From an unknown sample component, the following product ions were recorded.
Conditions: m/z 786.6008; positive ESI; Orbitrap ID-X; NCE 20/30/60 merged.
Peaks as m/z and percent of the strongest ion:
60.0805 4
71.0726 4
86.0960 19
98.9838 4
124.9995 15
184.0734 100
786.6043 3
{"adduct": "[M]+", "precursor_ion": "C44H85NO8P+", "formula": "C44H85NO8P+", "smiles": "CCCCCCCCC=CCCCCCCCC(=O)OCC(COP(=O)(O)OCC[N+](C)(C)C)OC(=O)CCCCCCCC=CCCCCCCCC"}
